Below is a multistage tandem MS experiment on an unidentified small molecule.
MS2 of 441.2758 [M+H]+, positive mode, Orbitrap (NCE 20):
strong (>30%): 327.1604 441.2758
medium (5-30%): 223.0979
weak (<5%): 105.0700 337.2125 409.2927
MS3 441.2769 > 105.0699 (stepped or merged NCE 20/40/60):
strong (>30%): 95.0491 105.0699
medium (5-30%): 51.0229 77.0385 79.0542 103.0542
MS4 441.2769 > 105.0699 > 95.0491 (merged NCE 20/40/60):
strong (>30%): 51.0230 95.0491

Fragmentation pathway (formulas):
C27H33N6+ -(C19H24N6)-> C8H9+
Formula: C27H32N6
Name: 6-[4-[(4-ethylpiperazin-1-yl)methyl]phenyl]-N-[(1R)-1-phenylethyl]-1,7-dihydropyrrolo[2,3-d]pyrimidin-4-imine
Smiles: CCN1CCN(Cc2ccc(-c3cc4c(NC(C)c5ccccc5)ncnc4[nH]3)cc2)CC1
